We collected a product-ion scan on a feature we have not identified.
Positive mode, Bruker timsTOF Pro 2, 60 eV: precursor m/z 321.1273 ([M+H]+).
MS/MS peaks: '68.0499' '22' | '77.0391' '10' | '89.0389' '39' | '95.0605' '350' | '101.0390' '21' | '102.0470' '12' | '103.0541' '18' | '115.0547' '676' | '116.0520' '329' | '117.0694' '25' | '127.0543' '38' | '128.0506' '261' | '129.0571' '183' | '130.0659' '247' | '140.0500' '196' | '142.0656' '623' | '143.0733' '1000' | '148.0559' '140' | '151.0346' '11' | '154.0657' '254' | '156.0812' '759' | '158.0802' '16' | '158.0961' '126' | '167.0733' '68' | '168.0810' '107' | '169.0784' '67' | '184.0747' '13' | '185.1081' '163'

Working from [M+H]+: M = 321.1273 - 1.0073 = 320.1200 Da.
Exam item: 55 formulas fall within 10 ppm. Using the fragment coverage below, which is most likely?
C14H14F2N6O +1.0 ppm, 100%
C16H20N2O3S +1.7 ppm, 100%
C17H13FN6 +4.5 ppm, 94%
C14H17FN6S -6.0 ppm, 100%
C9H17FN8O2S +6.6 ppm, 100%
Both C16H20N2O3S and C14H14F2N6O annotate the same product ions, yet the formula is C16H20N2O3S (+1.7 ppm, RDBE 8).
So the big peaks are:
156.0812 C11H10N+, loss of C5H11NO3S
154.0657 C11H8N+, loss of C5H13NO3S
143.0733 C10H9N+, loss of C6H12NO3S
142.0656 C10H8N+, loss of C6H13NO3S
140.0500 C10H6N+, loss of C6H15NO3S
130.0659 C9H8N+, loss of C7H13NO3S
128.0506 C9H6N+, loss of C7H15NO3S
Bond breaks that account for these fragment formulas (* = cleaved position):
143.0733 *Cc1ccc2ccccc2n1
142.0656 *Cc1ccc2ccccc2n1
140.0500 *Cc1ccc2ccccc2n1
130.0659 *c1ccc2ccccc2n1
Formula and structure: C16H20N2O3S; CCN(Cc1ccc2ccccc2n1)C(=O)C(C)S(C)(=O)=O
